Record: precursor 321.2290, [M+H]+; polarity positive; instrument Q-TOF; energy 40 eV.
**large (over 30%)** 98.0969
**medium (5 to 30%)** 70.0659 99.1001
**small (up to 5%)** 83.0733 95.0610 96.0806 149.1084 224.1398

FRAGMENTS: 98.0969 C6H12N+, 70.0659 C4H8N+
FORMULA: C17H28N4O2
RDBE: 6
SMILES: n1(C)cc(C2CCCN(C(=O)COC3CCN(C)CC3)C2)cn1
